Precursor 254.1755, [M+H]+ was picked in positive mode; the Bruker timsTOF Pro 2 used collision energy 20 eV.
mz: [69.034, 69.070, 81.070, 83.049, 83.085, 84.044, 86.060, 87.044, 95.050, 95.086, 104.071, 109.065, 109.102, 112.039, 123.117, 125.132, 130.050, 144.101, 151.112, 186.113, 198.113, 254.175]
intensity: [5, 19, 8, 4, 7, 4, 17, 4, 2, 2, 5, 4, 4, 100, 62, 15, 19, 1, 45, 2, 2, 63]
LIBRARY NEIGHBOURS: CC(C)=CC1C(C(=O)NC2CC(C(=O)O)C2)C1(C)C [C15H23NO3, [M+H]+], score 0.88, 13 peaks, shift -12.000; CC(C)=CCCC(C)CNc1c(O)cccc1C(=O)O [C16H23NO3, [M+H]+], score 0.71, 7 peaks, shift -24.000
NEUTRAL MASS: 253.1678
CANDIDATE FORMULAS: C7H23N7OS (-1.0 ppm), C14H23NO3 (+1.7 ppm), C11H24FNO4 (-2.8 ppm), C9H24ClN5O (+5.1 ppm), C8H24N5O2P (+5.8 ppm); 8 CHNOPSFCl formulas within 10 ppm
FORMULA: C14H23NO3
GROUPS: carboxylic acid; amide
NAME: 4-{[2,2-dimethyl-3-(2-methylprop-1-en-1-yl)cyclopropyl]formamido}butanoic acid
SMILES: CC(C)=CC1C(C(=O)NCCCC(=O)O)C1(C)C
